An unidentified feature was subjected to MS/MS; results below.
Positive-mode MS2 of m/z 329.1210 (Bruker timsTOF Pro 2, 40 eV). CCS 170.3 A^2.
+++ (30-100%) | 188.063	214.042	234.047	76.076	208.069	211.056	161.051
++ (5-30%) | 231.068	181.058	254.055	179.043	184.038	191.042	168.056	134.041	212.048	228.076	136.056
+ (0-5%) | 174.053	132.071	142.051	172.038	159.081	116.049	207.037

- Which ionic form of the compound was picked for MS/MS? [M+H]+
- From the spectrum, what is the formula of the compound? C14H15F3N4O2
- Structure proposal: FC(F)(F)c1c(NC(=O)NC(C)CO)cnn1-c1ccccc1
